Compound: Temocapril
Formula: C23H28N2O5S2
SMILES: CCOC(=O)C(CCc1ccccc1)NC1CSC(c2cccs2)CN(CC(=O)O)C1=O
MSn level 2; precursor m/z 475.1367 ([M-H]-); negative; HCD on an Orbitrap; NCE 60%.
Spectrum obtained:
major (above 30% of base peak) at m/z 140.984 [C6H5S2-]; 152.059.
moderate (5-30%) at m/z 82.996 [C4H3S-]; 109.011 [C6H5S-]; 112.040 [C5H6NO2-]; 124.022 [C6H6NS-]; 138.038 [C7H8NS-]; 139.976 [C6H4S2-]; 243.113 [C14H15N2O2-].
minor (below 5%) at m/z 56.980 [C2HS-]; 82.029 [C4H4NO-]; 91.055 [C7H7-]; 94.029 [C5H4NO-]; 139.051 [C6H7N2O2-]; 184.048.
